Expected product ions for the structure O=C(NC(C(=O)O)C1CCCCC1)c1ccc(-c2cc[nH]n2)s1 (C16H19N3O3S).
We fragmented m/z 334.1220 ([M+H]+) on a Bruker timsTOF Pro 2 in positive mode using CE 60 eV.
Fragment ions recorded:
<MZ>77.0386 78.0338 86.0601 94.9953 105.0450 109.0454 115.0546 121.0111 122.0074 125.0387 133.0453 135.0609 145.0454 149.0163 177.0122 179.0092</MZ>
<y>0.28 0.06 0.08 0.07 1.00 0.36 0.64 0.94 0.59 0.30 0.28 0.29 0.91 0.48 0.93 0.08</y>
<ann>"C6H5+" "C5H4N+" "C4H8NO+" "C5H3S+" "" "" "" "" "" "" "" "" "" "C7H5N2S+" "C8H5N2OS+" ""</ann>
CCS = 180.1
